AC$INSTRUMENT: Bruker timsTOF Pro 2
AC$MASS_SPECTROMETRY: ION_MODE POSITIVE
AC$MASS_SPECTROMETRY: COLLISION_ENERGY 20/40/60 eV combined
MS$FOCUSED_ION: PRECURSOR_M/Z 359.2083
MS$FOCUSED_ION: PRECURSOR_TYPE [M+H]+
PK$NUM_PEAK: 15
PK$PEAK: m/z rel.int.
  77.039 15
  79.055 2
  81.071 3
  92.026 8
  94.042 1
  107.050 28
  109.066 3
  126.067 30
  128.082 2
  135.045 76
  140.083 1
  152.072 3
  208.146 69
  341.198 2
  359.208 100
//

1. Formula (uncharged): C19H26N4O3
2. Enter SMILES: COc1cccc(C(=O)NC2CCCCC2Cc2nn(C)c(=O)n2C)c1
